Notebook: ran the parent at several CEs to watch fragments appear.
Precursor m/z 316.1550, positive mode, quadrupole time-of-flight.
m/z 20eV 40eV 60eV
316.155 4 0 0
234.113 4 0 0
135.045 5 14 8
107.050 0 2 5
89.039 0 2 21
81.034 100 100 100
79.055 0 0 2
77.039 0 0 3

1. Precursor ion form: [M+H]+
2. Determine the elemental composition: C18H21NO4
3. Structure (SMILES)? c1cc(C(=O)N(Cc2ccco2)CC2CCCO2)ccc1CO
4. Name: N-[(furan-2-yl)methyl]-4-(hydroxymethyl)-N-[(oxolan-2-yl)methyl]benzamide
